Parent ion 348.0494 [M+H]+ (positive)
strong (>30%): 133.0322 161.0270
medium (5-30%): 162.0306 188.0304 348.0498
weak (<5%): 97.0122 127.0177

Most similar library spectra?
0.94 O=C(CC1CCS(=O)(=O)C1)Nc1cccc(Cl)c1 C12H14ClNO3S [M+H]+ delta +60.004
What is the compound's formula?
C14H18ClNO3S2
Precursor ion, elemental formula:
C14H19ClNO3S2+
Determine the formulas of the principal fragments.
188.0304 C8H11ClNS+; 161.0270 C6H9O3S+; 133.0322 C5H9O2S+
Substructures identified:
amide, sulfone, thioether, benzene ring, aryl chloride
Propose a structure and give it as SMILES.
CCSc1ccc(Cl)cc1NC(=O)CC1CCS(=O)(=O)C1
Instrument:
Bruker timsTOF Pro 2
CE:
stepped 20/40/60 eV
CCS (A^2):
180.3
